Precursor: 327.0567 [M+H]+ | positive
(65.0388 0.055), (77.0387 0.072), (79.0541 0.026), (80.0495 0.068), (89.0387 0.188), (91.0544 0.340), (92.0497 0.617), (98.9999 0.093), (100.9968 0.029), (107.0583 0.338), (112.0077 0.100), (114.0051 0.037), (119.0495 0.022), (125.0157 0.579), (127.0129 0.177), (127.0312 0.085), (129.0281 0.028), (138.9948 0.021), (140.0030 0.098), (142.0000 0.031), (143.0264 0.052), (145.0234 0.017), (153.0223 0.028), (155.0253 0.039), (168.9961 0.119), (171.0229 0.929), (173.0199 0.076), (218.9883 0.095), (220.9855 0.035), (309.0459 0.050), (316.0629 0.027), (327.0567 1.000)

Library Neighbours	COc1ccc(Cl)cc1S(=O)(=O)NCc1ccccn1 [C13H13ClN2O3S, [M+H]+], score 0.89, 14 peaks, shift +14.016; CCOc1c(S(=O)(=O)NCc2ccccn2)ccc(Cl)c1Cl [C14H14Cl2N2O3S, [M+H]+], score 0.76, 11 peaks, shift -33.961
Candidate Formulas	C11H18O7S2 (+0.1 ppm), C9H12F2N4O5S (-0.7 ppm), C14H15ClN2O3S (+0.7 ppm), C22H11ClO (-1.3 ppm); 102 CHNOPSFCl formulas within 10 ppm
Formula	C14H15ClN2O3S
Groups	methoxy; sulfonamide; benzene ring; pyridine; aryl chloride
Smiles	O=S(=O)(NCc1ccccn1)c1cc(Cl)c(C)cc1OC
Name	5-chloro-2-methoxy-4-methyl-N-[(pyridin-2-yl)methyl]benzene-1-sulfonamide
Instrument	Bruker timsTOF Pro 2
Collision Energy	stepped 20/40/60 eV
Ccs	174.1
